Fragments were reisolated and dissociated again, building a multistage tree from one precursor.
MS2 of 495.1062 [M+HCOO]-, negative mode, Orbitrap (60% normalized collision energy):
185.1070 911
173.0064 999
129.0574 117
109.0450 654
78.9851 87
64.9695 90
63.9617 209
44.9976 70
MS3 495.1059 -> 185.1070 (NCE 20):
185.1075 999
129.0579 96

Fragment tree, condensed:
C22H24FN2O6S2- -(C10H11FO6S2)-> C12H13N2-
- Give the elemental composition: C21H23FN2O4S2
- Tentative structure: Cc1cc(S(=O)(=O)C2CS(=O)(=O)CC2NCCc2c[nH]c3ccccc23)ccc1F
